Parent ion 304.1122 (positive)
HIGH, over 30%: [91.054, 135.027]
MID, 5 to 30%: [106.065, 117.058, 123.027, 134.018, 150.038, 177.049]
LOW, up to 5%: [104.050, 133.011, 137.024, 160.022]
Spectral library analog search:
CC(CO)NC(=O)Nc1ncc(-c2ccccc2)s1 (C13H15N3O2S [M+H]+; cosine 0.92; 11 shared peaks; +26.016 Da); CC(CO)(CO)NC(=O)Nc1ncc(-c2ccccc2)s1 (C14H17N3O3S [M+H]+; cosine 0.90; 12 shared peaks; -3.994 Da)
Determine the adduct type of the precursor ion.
[M+H]+
Calc. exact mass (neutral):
303.1041
Elemental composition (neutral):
C15H17N3O2S
Major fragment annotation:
177.049 C9H9N2S+; 160.022 C9H6NS+
Propose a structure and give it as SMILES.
O=C(Nc1ncc(-c2ccccc2)s1)NC1CCOCC1
Name:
1-(oxan-4-yl)-3-(5-phenyl-1,3-thiazol-2-yl)urea
MS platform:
Bruker timsTOF Pro 2
Collision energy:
60 eV
Collision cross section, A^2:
176.8
